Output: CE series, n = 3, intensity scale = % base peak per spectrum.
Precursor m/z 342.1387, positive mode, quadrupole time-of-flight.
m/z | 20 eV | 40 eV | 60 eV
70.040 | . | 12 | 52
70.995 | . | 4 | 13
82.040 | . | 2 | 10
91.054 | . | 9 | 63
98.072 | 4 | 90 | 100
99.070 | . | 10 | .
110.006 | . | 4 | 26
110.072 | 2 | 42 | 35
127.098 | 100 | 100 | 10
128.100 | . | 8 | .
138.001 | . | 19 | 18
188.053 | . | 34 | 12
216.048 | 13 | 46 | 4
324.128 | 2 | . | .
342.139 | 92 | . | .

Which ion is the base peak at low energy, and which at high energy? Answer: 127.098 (C5H11N4+) and 98.072 (C4H8N3+), respectively.
- Which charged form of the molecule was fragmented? [M+H]+
- Determine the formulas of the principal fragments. 216.048 C12H10NOS+; 188.053 C11H10NS+; 138.001 C6H4NOS+; 127.098 C5H11N4+; 110.072 C5H8N3+; 110.006 C5H4NS+; 98.072 C4H8N3+; 91.054 C7H7+
- What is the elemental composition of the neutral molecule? C17H19N5OS
- Predicted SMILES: CCn1cnnc1CNC(=O)Cc1csc(Cc2ccccc2)n1
